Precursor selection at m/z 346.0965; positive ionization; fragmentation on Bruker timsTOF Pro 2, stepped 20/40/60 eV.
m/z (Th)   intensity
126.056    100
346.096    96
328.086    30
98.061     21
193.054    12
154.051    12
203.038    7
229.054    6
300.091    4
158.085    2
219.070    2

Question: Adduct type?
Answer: [M+H]+
Question: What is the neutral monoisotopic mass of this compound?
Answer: 345.0880
Question: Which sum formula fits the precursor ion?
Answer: C17H17ClN3O3+
Question: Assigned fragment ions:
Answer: 328.086 C17H15ClN3O2+, 300.091 C16H15ClN3O+, 229.054 C13H10ClN2+, 203.038 C11H8ClN2+, 193.054 C10H10ClN2+, 154.051 C7H8NO3+, 126.056 C6H8NO2+, 98.061 C5H8NO+
Question: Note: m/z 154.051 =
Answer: C7H8NO3+
Question: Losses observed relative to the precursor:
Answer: H2O (water) to 328.086
Question: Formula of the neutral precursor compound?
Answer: C17H16ClN3O3
Question: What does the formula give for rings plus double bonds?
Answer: 11
Question: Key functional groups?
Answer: amide, imide, benzene ring, pyridine, aryl chloride
Question: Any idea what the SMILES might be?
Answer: Cc1cnc2c(NC(=O)C(C)N3C(=O)CCC3=O)cccc2c1Cl
